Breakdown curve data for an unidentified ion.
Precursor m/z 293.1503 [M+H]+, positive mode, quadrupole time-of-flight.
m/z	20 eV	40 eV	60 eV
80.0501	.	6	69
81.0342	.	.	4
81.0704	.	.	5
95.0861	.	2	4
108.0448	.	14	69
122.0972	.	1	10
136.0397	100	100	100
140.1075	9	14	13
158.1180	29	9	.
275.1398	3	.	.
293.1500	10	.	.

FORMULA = C15H20N2O4
SMILES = Cc1ccc(C(=O)N2CCCCC2CCC(=O)O)c(=O)[nH]1
